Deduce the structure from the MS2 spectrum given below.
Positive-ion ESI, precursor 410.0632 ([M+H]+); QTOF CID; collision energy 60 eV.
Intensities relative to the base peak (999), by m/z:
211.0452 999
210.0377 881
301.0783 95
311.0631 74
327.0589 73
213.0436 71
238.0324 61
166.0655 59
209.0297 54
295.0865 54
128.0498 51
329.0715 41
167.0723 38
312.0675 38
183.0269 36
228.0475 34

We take [M+H]+, so the intact neutral weighs 410.0632 - 1.0073 = 409.0559 Da.
Elemental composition C20H15N3O3S2 (+1.1 ppm, RDBE 15), picked from 225 formulas within 10 ppm.
Candidate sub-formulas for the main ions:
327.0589 C20H11N2OS+, loss of H5NO2S
311.0631 C20H11N2S+, loss of H5NO3S
301.0783 C19H13N2S+, loss of CH3NO3S
238.0324 C14H8NOS+, loss of C6H8N2O2S
210.0377 C13H8NS+, loss of C7H8N2O3S
Fragment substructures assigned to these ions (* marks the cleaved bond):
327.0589 *c1cccc(NC(=O)c2cc(-c3cccs3)nc3ccccc23)c1
238.0324 *C(=O)c1cc(-c2cccs2)nc2ccccc12
210.0377 *c1cc(-c2cccs2)nc2ccccc12
ID: NS(=O)(=O)c1cccc(NC(=O)c2cc(-c3cccs3)nc3ccccc23)c1  FORMULA: C20H15N3O3S2
